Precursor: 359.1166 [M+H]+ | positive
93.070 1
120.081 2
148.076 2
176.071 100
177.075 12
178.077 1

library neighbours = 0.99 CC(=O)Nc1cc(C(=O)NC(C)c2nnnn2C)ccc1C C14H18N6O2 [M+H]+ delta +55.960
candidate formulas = C19H19ClN2O3 (+2.5 ppm), C13H20F2O9 (+5.0 ppm), C18H16F2N4S (+8.2 ppm), C14H21F3O5S (+8.8 ppm); 105 CHNOPSFCl formulas within 10 ppm
formula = C19H19ClN2O3
fragments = 176.071 C10H10NO2+
smiles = O=C(c1cc2c([nH]c1=O)CCCC2)N1CC(Oc2ccccc2Cl)C1
name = 3-[3-(2-chlorophenoxy)azetidine-1-carbonyl]-1,2,5,6,7,8-hexahydroquinolin-2-one
instrument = Bruker timsTOF Pro 2
collision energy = 40 eV
ccs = 187.0
